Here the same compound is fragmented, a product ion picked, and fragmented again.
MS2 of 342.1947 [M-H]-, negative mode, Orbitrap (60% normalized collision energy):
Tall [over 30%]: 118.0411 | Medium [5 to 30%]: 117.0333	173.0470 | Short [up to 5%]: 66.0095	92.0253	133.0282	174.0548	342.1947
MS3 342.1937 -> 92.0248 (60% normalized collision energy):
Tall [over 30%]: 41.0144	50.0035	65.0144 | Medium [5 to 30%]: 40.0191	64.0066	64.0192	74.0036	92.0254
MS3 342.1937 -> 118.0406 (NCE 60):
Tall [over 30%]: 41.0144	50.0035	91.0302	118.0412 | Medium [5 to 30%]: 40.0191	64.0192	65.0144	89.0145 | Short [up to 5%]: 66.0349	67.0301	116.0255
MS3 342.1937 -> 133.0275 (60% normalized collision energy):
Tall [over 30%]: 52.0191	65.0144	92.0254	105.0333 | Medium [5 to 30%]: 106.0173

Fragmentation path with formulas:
C18H24N5O2- -(C12H20N2O2)-> C6H4N3-
- What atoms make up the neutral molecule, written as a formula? C18H25N5O2
- Which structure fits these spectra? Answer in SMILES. O=C(NCC1(N2CCCCC2)CCOCC1)c1ccc2[nH]cnc2n1
